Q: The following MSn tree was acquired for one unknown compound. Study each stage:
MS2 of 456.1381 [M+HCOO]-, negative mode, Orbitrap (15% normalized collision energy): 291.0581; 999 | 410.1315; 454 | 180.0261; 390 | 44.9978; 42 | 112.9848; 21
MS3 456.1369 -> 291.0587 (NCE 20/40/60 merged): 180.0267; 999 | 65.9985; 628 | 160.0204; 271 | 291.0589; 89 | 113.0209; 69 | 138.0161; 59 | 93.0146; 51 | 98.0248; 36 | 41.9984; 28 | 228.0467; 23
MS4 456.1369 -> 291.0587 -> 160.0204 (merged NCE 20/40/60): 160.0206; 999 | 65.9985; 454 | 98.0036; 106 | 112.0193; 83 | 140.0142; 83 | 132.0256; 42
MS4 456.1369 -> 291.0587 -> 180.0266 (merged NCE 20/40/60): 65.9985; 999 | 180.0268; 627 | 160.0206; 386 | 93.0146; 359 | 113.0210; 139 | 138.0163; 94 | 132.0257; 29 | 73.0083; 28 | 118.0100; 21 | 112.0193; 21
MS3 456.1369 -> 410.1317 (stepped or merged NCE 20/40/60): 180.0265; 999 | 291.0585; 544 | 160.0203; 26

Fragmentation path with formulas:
C23H20F2N3O5- -(C9H11NO2)-> C14H9F2N2O3- -(C5H6FNO2)-> C9H3FNO-
C23H20F2N3O5- -(C9H11NO2)-> C14H9F2N2O3- -(C5H5NO2)-> C9H4F2NO-
C23H20F2N3O5- -(CH2O2)-> C22H18F2N3O3-
{"formula": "C22H19F2N3O3", "smiles": "Cc1ccc(N2CC(C(=O)NCc3cc(-c4ccc(F)cc4F)on3)CC2=O)cc1"}
